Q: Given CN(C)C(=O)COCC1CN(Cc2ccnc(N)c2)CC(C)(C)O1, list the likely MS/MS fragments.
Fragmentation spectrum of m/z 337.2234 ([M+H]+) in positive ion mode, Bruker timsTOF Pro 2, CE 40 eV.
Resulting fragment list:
M/Z = 190.1346 162.1041 161.1072 146.0829 136.0879 133.0771 126.0920 107.0613 104.0713 86.0609 84.0818 80.0502
Height = 0.38 0.89 0.29 0.67 0.32 0.35 0.38 1.00 0.42 0.40 0.30 0.28
ann = [C11H16N3+] [C9H12N3+] [C10H13N2+] [C6H12NO3+] [C7H10N3+] [C8H9N2+] [C7H12NO+] [C6H7N2+] [C4H10NO2+] [C4H8NO+] [C5H10N+] [C5H6N+]
